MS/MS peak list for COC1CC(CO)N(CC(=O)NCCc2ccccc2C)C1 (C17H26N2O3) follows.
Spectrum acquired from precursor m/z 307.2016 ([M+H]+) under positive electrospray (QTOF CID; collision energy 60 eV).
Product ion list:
big peaks (over 30%) at m/z 144.1025, 112.0762, 86.0602, 83.0496.
mid-size peaks (5 to 30%) at m/z 119.0859, 117.0704, 114.0915, 94.0652, 91.0548, 84.0813, 82.0656, 80.0502, 77.0386, 70.0656, 68.0495.
small peaks (up to 5%) at m/z 103.0542.
CCS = 172.1
